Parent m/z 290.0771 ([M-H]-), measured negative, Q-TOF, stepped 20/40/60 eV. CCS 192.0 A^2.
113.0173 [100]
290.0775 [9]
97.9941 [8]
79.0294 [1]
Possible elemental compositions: C14H14FN3OS (+0.7 ppm), C9H9N9O3 (+5.3 ppm), C16H15ClFNO (+6.0 ppm); 39 CHNOPSFCl formulas within 10 ppm. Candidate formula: C14H14FN3OS. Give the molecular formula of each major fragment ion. 113.0173 C4H5N2S-, 97.9941 C3H2N2S-. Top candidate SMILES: Cc1cnc(NC(=O)NC2CCc3cc(F)ccc32)s1.
